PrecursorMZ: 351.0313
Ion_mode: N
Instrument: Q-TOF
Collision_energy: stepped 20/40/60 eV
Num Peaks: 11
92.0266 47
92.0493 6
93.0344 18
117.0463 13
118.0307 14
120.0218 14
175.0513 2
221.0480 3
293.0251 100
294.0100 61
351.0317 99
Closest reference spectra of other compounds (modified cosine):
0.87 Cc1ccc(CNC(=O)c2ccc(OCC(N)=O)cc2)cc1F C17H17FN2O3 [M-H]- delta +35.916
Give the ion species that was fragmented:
[M-H]-
Anyone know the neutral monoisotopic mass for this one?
352.0381
Possible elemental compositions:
C16H14Cl2N2O3 (+1.2 ppm), C12H12ClF3N4OS (+3.8 ppm), C13H14ClFO8 (+7.0 ppm); 154 CHNOPSFCl formulas within 10 ppm
Elemental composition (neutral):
C16H14Cl2N2O3
Does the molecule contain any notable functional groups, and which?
amide, benzene ring, aryl chloride
Enter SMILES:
NC(=O)COc1ccc(C(=O)NCc2ccc(Cl)cc2Cl)cc1
